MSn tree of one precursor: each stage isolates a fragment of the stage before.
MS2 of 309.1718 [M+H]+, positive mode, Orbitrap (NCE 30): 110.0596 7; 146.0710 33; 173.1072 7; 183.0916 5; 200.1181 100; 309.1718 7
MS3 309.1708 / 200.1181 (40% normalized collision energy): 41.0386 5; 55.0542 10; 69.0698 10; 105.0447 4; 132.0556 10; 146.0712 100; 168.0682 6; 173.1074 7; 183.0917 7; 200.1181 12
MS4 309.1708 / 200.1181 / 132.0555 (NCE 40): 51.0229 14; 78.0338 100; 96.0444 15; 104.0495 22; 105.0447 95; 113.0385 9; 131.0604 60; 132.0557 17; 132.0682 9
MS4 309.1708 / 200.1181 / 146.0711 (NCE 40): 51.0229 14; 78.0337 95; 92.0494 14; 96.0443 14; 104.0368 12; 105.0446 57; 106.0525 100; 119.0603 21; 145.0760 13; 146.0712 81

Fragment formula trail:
C18H21N4O+, minus C6H7NO gives C12H14N3+, minus C5H8 gives C7H6N3+
C18H21N4O+, minus C6H7NO gives C12H14N3+, minus C4H6 gives C8H8N3+
Which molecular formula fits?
C18H20N4O
Structure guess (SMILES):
Cc1cc(OCC2CCCN(c3cccnc3C#N)C2)ccn1
